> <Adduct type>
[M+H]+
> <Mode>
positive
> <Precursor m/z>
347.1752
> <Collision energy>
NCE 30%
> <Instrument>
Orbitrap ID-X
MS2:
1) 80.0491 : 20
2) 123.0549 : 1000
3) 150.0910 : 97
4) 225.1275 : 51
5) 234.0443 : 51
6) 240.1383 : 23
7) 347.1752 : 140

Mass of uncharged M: 346.1681. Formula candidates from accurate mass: C22H22N2O2 (-0.6 ppm), C19H23FN2O3 (-3.9 ppm), C11H24F2N4O6 (+4.4 ppm); 25 CHNOPSFCl formulas within 5 ppm. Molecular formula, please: C22H22N2O2. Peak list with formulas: 225.1275 C16H17O+, 150.0910 C9H12NO+, 123.0549 C6H7N2O+. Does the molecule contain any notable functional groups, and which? amide, benzene ring, pyridine. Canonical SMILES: CCOc1ccc(C(Cc2ccccc2)NC(=O)c2ccncc2)cc1.
